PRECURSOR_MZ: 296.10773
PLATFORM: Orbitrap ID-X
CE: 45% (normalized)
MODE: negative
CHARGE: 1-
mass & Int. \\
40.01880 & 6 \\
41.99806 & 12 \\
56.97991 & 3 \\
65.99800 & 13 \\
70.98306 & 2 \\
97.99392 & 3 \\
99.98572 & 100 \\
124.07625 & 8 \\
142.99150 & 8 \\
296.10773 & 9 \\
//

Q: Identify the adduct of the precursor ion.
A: [M-H]-
Q: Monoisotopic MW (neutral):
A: 297.1147
Q: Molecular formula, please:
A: C13H19N3O3S
Q: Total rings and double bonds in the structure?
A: 6
Q: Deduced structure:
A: O=C(CC1CCCCN1C(=O)c1csc(=O)[nH]1)NCC
